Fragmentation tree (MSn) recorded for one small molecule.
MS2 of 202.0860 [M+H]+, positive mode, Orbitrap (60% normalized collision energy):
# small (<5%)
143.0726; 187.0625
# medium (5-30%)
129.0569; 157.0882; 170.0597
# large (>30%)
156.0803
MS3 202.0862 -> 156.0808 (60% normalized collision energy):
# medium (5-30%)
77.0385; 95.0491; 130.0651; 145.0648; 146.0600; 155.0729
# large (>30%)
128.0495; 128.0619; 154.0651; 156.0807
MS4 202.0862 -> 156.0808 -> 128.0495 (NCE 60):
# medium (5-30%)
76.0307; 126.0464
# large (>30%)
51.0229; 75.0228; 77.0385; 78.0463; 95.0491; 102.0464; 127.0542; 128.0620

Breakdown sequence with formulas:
C12H12NO2+ -(CH2O2)-> C11H10N+ -(C2H4)-> C9H6N+
- Give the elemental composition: C12H11NO2
- Name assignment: 2-(quinolin-3-yl)propanoic acid
- Which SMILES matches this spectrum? c12ccccc1ncc(C(C)C(=O)O)c2
